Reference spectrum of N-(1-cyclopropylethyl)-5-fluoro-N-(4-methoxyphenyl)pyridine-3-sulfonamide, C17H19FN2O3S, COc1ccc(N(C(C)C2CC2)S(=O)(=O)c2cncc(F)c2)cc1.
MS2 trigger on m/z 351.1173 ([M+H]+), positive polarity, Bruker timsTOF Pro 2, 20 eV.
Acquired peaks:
['122.060': 61 "C7H8NO+", '123.068': 28 "C7H9NO+", '136.076': 36, '162.002': 38 "C5H5FNO2S+", '190.123': 334 "C12H16NO+", '283.055': 1000 "C12H12FN2O3S+", '285.053': 65, '351.117': 158 "C17H20FN2O3S+"]
